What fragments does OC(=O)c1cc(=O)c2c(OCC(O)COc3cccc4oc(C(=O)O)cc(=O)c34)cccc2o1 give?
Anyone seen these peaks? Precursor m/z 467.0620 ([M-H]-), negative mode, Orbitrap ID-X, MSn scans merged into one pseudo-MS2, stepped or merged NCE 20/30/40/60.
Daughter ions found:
91.019:6 109.029:6 117.034:5[C8H5O-] 119.014:6 135.009:10 143.050:12 145.029:8[C9H5O2-] 159.045:8[C10H7O2-] 161.024:25[C9H5O3-] 185.024:5[C11H5O3-] 187.040:36[C11H7O3-] 277.049:6 305.044:21 322.047:10 379.081:100[C21H15O7-] 467.060:8[C23H15O11-]
